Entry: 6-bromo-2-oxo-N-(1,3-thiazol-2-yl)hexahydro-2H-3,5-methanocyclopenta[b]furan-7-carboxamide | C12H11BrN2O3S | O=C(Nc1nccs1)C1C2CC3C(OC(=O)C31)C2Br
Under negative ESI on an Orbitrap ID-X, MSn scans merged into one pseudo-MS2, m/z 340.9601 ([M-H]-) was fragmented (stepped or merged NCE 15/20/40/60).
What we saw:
strong (>30%): 78.918 [Br-] 145.052 158.060
medium (5-30%): 118.041 119.050 [C8H7O-] 147.045 [C9H7O2-] 340.959 [C12H10BrN2O3S-]
